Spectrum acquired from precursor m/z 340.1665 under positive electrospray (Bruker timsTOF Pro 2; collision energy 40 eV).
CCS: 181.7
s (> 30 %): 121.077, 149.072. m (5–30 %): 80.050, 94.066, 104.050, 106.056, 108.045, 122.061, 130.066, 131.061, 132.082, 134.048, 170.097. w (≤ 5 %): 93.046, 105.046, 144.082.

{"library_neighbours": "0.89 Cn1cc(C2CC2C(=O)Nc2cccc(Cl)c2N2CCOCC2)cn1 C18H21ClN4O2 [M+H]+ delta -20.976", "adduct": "[M+H]+", "formula": "C19H21N3O3", "precursor_ion": "C19H22N3O3+", "fragments": "149.072 C8H9N2O+; 132.082 C9H10N+; 130.066 C9H8N+; 122.061 C7H8NO+; 121.077 C7H9N2+; 108.045 C6H6NO+; 94.066 C6H8N+; 80.050 C5H6N+", "groups": "carboxylic acid; amide; benzene ring; pyrazole", "smiles": "Cn1cc(C2CC2C(=O)N2CCC(CC(=O)O)c3ccccc32)cn1", "name": "2-{1-[2-(1-methyl-1H-pyrazol-4-yl)cyclopropanecarbonyl]-1,2,3,4-tetrahydroquinolin-4-yl}acetic acid"}
